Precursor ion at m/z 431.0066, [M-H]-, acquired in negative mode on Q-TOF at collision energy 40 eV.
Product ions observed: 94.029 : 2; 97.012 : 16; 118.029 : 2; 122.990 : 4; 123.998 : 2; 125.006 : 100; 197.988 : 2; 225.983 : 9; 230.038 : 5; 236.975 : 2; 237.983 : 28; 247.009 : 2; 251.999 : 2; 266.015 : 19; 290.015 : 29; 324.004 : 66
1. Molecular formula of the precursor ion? C17H17Cl2N2O3S2-
2. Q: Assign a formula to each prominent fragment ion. 324.004 C15H12Cl2NOS-, 125.006 C6H5OS-, 97.012 C5H5S-
3. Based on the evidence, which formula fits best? C17H18Cl2N2O3S2
4. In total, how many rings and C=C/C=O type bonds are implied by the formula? 9
5. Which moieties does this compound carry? amide; sulfonamide; benzene ring; thiophene; aryl chloride
6. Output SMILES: CS(=O)(=O)NCCc1ccc(C(=O)N2CCc3c(ccc(Cl)c3Cl)C2)s1
